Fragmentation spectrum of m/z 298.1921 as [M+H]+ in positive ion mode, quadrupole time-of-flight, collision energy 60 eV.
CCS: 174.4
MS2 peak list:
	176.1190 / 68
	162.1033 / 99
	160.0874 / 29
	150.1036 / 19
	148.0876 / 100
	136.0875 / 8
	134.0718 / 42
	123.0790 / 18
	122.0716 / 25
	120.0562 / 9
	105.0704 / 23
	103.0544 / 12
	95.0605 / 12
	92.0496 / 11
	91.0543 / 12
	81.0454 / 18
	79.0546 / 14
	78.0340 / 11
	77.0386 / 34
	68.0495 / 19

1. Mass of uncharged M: 297.1841
2. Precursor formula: C18H24N3O+
3. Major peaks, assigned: 176.1190 C10H14N3+, 162.1033 C9H12N3+, 160.0874 C9H10N3+, 148.0876 C8H10N3+, 134.0718 C7H8N3+, 122.0716 C6H8N3+, 105.0704 C8H9+, 77.0386 C6H5+
4. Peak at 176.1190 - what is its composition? C10H14N3+
5. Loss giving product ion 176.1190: C8H10O
6. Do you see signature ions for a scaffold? 77.0386 = phenyl
7. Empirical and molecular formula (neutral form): C18H23N3O
8. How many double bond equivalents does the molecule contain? 9
9. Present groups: benzene ring
10. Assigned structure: Cc1cccc(C)c1OCCn1nc(C2CC2)nc1C1CC1
